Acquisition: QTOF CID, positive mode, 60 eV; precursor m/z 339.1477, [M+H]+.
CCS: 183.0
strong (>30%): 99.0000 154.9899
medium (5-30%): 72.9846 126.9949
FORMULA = C17H23ClN2O3
NAME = 1-[2-chloro-4-(propan-2-yloxy)benzoyl]-N,3-dimethylpyrrolidine-3-carboxamide
SMILES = CNC(=O)C1(C)CCN(C(=O)c2ccc(OC(C)C)cc2Cl)C1
